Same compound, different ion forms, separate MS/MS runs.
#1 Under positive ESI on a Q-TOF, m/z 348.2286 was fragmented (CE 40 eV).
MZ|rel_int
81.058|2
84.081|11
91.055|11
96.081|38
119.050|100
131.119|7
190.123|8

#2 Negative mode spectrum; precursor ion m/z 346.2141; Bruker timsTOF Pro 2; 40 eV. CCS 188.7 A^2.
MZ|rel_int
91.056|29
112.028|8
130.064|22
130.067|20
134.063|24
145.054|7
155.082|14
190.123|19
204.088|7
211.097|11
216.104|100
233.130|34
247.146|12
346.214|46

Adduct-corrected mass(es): 347.2213 from 348.2286 as [M+H]+; 347.2214 from 346.2141 as [M-H]-.
{"formula": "C19H29N3O3", "fragments": "from the [M+H]+ precursor, 190.123 C12H16NO+; 119.050 C8H7O+; 96.081 C6H10N+; 91.055 C7H7+; 84.081 C5H10N+", "smiles": "Cc1cccc(C(=O)NC(C(=O)NCC2(O)CCN(C)C2)C(C)C)c1"}
